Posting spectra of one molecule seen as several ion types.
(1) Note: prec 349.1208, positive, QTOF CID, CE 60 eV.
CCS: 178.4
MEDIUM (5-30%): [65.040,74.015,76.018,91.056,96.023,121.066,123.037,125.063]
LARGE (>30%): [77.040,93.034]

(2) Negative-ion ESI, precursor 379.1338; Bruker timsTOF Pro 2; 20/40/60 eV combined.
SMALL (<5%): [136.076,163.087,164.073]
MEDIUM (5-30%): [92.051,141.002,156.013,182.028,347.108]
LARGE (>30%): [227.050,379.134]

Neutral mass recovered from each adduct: 380.1397 from 349.1208 as [M+H-CH3OH]+, 380.1411 from 379.1338 as [M-H]-.
Question: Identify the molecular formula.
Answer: C18H24N2O5S
Question: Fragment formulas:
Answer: from the [M+H-CH3OH]+ precursor, 121.066 C8H9O+, 93.034 C6H5O+, 91.056 C7H7+, 77.040 C6H5+, 65.040 C5H5+
Question: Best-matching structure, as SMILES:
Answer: c1ccccc1S(=O)(=O)NC(C)C(=O)NC1C2CCC(C2)C1C(=O)OC
